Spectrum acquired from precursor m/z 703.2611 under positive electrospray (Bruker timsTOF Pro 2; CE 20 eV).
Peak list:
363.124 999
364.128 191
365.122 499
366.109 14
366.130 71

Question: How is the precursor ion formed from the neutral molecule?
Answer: [2M+Na]+
Question: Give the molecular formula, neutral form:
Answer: C17H22ClFN2O2
Question: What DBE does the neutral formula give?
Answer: 7
